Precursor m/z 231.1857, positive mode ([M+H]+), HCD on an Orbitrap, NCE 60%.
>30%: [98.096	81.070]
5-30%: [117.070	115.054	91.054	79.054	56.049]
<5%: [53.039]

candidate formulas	C15H22N2 (+0.5 ppm), C12H23FN2O (-4.4 ppm)
formula	C15H22N2
diagnostic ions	91.054 = benzyl/tropylium
smiles	NC1CCC(NC2CC2c2ccccc2)CC1
name	Iadademstat
